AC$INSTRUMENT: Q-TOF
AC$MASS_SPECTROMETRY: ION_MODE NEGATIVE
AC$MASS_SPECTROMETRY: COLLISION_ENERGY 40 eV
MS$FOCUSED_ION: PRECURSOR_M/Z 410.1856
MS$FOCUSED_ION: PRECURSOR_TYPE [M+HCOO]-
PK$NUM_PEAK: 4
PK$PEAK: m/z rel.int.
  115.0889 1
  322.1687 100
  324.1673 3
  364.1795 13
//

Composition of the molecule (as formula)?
C19H28ClN3O2
Q: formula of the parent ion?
C20H29ClN3O4-
Which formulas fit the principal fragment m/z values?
364.1795 C19H27ClN3O2-; 322.1687 C17H25ClN3O-
Detected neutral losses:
CH2O2 (formic acid from the adduct) to 364.1795
Functional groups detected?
amide, tertiary amine, benzene ring, piperidine, aryl chloride
Compound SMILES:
CC(=O)NC(C(=O)NC1CCN(Cc2ccc(Cl)cc2)CC1)C(C)C
Library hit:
N-{1-[(4-chlorophenyl)methyl]piperidin-4-yl}-2-acetamido-3-methylbutanamide
